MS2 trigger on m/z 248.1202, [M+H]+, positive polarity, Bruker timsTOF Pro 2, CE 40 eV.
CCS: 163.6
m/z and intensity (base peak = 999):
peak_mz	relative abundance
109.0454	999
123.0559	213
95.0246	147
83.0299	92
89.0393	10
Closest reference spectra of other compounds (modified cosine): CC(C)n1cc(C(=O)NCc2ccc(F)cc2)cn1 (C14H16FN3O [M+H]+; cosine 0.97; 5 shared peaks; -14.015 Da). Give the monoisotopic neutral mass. 247.1121. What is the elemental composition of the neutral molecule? C13H14FN3O. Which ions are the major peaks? 123.0559 C6H7N2O+, 109.0454 C7H6F+, 95.0246 C4H3N2O+. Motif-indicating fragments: 109.0454 = fluorobenzyl. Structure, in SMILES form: c1c(C(=O)NCc2ccc(F)cc2)ncn1CC.
